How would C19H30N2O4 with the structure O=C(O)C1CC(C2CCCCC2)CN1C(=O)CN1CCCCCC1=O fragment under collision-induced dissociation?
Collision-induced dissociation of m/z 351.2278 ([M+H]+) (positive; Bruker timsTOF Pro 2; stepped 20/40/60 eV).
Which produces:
m/z 98.097 I 43, m/z 126.092 I 68, m/z 154.087 I 100
Collision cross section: 188.2
